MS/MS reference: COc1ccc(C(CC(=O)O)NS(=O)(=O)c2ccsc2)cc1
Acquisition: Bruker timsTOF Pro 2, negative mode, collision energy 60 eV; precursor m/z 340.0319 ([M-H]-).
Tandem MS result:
strong (>30%): 161.9689 77.9662
medium (5-30%): 98.0076 96.9997 82.9965
weak (<5%): 114.0014
Ion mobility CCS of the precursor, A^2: 173.9
